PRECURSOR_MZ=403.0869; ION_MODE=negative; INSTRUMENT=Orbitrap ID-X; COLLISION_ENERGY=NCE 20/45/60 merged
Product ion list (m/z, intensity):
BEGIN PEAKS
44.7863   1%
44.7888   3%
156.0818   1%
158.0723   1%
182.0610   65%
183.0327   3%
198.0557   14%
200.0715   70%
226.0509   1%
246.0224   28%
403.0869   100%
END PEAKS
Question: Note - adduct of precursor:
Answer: [M-H]-
Question: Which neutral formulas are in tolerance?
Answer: C11H20F4O11 (0.0 ppm), C21H16N4O3S (-0.3 ppm), C22H22Cl2O3 (-1.0 ppm); 105 CHNOPSFCl formulas within 5 ppm
Question: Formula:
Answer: C21H16N4O3S
Question: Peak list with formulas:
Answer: 246.0224 C12H8NO3S-; 182.0610 C12H8NO-
Question: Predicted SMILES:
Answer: CN1C(=O)c2cccc3c(S(=O)(=O)Nc4cc(-c5ccccc5)[nH]n4)ccc1c23
